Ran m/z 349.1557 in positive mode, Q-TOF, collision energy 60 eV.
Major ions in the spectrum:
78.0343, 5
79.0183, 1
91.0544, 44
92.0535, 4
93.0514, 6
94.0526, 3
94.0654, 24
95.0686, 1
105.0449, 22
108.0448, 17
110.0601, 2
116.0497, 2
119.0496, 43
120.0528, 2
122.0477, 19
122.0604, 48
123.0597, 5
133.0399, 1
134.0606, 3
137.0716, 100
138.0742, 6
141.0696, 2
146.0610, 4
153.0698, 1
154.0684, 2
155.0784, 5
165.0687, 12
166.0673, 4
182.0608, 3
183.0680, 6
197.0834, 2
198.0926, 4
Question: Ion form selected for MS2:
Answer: [M+H]+
Question: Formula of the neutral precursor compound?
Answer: C21H20N2O3
Question: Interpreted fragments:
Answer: 137.0716 C7H9N2O+, 122.0604 C7H8NO+, 119.0496 C8H7O+, 94.0654 C6H8N+, 91.0544 C7H7+
Question: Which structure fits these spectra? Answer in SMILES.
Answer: c1(OCc2ccccc2C(=O)NCc2ccc(OC)nc2)ccccc1
